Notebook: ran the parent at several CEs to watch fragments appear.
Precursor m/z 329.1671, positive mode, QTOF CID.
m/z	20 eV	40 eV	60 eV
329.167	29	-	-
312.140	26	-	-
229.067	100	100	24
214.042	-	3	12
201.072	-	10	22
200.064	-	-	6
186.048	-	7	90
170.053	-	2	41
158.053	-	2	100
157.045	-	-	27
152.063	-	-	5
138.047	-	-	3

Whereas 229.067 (C14H10FO2+) is the most intense fragment under gentle conditions, 158.053 (C11H7F+) prevails under harsh ones.
ADDUCT	[M+H]+
FORMULA	C19H21FN2O2
SMILES	c1cc(C(=O)N2CCCC(N)C2)c(F)cc1-c1ccc(OC)cc1
